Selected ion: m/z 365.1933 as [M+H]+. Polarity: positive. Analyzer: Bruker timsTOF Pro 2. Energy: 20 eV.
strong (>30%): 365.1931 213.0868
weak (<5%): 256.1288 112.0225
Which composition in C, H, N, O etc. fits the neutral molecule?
C17H25FN6S
Main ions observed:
213.0868 C10H14FN2S+
Substructure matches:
tertiary amine; pyrrolidine; thiazole
Structure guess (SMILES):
Cc1nc(CN2CC(F)CC2CN(C)Cc2nc(C3CC3)n[nH]2)cs1
